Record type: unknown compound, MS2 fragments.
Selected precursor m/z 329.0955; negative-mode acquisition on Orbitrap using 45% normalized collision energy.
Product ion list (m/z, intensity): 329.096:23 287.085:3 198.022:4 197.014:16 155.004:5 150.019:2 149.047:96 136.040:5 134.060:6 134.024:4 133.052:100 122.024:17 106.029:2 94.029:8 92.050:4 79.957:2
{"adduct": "[M-H]-", "fragments": "197.014 C8H7NO3S-; 134.060 C8H8NO-; 133.052 C8H7NO-", "formula": "C17H18N2O3S", "smiles": "CC(=O)Nc1ccc(S(=O)(=O)N2CCc3ccccc3C2)cc1"}
